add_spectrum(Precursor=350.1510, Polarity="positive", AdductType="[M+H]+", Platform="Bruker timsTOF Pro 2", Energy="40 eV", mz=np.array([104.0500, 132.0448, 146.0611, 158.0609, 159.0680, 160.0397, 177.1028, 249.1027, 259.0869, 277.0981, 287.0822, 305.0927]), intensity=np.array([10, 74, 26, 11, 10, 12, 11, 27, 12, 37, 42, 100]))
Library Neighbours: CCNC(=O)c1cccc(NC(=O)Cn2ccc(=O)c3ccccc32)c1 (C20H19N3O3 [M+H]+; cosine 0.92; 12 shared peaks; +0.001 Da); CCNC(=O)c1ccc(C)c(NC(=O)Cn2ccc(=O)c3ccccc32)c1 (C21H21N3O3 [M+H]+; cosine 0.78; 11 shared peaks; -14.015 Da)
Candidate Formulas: C13H25ClN5O2P (+0.8 ppm), C18H24NO4P (-1.6 ppm), C20H19N3O3 (+3.1 ppm), C17H21ClFN5 (-9.2 ppm); 64 CHNOPSFCl formulas within 10 ppm
Formula: C20H19N3O3
Name: N,N-dimethyl-3-[2-(4-oxo-1,4-dihydroquinolin-1-yl)acetamido]benzamide
Smiles: CN(C)C(=O)c1cccc(NC(=O)Cn2ccc(=O)c3ccccc32)c1
